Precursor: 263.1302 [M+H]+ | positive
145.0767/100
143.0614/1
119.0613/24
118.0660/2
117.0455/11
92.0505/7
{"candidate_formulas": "C16H14N4 (+4.1 ppm), C10H16F2N4O2 (-4.6 ppm), C7H17F3N4O3 (-9.0 ppm); 16 CHNOPSFCl formulas within 10 ppm", "formula": "C16H14N4", "smiles": "Cc1cccc2nc(CNc3cccc(C#N)c3)cn12", "instrument": "Bruker timsTOF Pro 2", "collision_energy": "40 eV"}
